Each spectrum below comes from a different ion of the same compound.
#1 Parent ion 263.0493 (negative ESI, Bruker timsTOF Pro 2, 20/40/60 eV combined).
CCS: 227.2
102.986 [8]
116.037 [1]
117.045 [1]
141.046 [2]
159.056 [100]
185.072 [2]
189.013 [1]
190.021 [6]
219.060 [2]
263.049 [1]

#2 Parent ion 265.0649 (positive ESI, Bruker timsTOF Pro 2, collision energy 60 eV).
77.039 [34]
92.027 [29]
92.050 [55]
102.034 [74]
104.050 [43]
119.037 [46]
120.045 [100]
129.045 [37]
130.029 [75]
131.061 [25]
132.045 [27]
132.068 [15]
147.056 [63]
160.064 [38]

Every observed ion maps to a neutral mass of 264.0566 from 263.0493 as [M-H]-, 264.0576 from 265.0649 as [M+H]+.
Q: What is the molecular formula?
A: C12H12N2O3S
Q: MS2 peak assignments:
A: from the [M+H]+ precursor, 160.064 C9H8N2O+, 147.056 C8H7N2O+, 130.029 C8H4NO+, 129.045 C8H5N2+, 77.039 C6H5+
Q: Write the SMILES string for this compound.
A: CC(SCc1nc2ccccc2c(=O)[nH]1)C(=O)O
Q: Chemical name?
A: 2-{[(4-oxo-3,4-dihydroquinazolin-2-yl)methyl]sulfanyl}propanoic acid
